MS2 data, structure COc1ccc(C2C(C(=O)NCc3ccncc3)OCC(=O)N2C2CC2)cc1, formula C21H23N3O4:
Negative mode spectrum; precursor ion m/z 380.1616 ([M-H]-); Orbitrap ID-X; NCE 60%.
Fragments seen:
dominant (over 30%): 61.9876, 165.0654 [C8H9N2O2-] | intermediate (5 to 30%): 41.9980 [CNO-], 59.0131 [C2H3O2-], 78.0341 [C5H4N-], 92.0497 [C6H6N-], 107.0603 [C6H7N2-], 119.0603 [C7H7N2-], 135.0551 [C7H7N2O-], 149.0589, 163.0500 [C8H7N2O2-], 170.0598 [C11H8NO-]
